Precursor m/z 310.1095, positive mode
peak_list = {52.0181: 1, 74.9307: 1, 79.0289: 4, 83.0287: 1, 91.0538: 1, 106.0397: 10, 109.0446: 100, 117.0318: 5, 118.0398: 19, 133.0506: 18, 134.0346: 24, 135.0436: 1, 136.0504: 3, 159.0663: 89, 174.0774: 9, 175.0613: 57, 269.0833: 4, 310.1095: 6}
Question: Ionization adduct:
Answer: [M+H]+
Question: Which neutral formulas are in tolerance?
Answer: C8H16FN7O3S (+0.9 ppm), C16H12FN5O (-1.2 ppm), C8H14ClF2N9 (-2.1 ppm); 23 CHNOPSFCl formulas within 5 ppm
Question: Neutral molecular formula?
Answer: C16H12FN5O
Question: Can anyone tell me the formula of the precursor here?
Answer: C16H13FN5O+
Question: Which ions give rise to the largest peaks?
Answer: 174.0774 C8H8N5+; 118.0398 C6H4N3+; 109.0446 C7H6F+
Question: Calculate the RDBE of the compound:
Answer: 13
Question: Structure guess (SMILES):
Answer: c1cc(-c2noc(Cc3ccc(F)cc3)n2)cn2c(C)nnc12
Question: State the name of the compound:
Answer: 5-[(4-FLUOROPHENYL)METHYL]-3-{3-METHYL-[1,2,4]TRIAZOLO[4,3-A]PYRIDIN-6-YL}-1,2,4-OXADIAZOLE
Question: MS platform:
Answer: Orbitrap ID-X
Question: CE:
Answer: NCE 60
